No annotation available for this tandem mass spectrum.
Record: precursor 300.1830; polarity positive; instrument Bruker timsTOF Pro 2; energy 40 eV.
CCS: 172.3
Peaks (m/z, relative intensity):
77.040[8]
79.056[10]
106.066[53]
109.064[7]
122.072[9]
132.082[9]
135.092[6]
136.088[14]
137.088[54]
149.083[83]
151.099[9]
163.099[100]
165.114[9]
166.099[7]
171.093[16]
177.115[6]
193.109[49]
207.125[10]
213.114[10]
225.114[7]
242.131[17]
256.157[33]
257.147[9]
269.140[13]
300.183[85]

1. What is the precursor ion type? [M+H]+
2. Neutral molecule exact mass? 299.1746
3. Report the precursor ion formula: C16H22N5O+
4. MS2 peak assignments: 256.157 C14H18N5+; 193.109 C9H13N4O+; 163.099 C8H11N4+; 149.083 C7H9N4+; 106.066 C7H8N+
5. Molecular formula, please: C16H21N5O
6. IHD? 9
7. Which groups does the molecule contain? aniline nitrogen; pyridine; morpholine; pyrimidine
8. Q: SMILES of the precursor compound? Cc1cccc(CN(C)c2ccnc(N3CCOCC3)n2)n1
